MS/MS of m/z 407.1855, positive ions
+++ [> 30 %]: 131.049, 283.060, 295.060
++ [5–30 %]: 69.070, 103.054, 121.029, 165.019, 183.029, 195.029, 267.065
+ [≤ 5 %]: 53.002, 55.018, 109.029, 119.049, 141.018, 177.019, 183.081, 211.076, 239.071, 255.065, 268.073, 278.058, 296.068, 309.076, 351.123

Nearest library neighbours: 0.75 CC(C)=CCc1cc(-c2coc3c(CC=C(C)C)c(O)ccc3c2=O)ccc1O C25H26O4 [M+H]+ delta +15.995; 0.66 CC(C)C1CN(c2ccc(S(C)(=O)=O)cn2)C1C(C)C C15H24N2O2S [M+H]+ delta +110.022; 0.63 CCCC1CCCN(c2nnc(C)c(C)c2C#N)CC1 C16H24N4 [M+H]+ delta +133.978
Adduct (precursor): [M+H]+
What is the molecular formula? C25H26O5
Which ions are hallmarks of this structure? 69.070 = prenyl cation
What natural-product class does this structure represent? Shikimates and Phenylpropanoids; Isoflavonoids
State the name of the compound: isolupalbigenin
Write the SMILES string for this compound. c1cc(-c2coc3c(CC=C(C)C)c(O)cc(O)c3c2=O)cc(CC=C(C)C)c1O
Which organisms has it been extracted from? Lupinus luteus, Ulex parviflorus, Ulex airensis and 2 more
Instrument: Orbitrap ID-X
CE: NCE 60
